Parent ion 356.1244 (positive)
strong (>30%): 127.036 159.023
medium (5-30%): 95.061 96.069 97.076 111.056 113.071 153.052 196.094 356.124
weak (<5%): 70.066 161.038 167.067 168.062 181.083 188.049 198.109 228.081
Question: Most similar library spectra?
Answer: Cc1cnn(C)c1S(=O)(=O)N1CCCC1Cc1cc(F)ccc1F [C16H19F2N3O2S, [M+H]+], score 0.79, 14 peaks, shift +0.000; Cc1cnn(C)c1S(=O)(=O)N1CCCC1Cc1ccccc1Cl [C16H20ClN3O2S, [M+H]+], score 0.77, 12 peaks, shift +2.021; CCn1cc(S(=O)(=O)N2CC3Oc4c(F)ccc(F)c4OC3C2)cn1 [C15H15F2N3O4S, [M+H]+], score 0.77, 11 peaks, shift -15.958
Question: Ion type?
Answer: [M+H]+
Question: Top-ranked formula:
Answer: C16H19F2N3O2S
Question: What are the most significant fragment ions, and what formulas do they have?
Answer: 196.094 C11H12F2N+; 153.052 C9H7F2+; 127.036 C7H5F2+; 96.069 C5H8N2+; 95.061 C5H7N2+
Question: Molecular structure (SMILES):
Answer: N1(S(=O)(=O)c2cnn(C)c2C)CCCC1Cc1cc(F)ccc1F
Question: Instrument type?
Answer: Bruker timsTOF Pro 2
Question: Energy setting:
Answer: 40 eV
Question: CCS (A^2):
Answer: 170.8
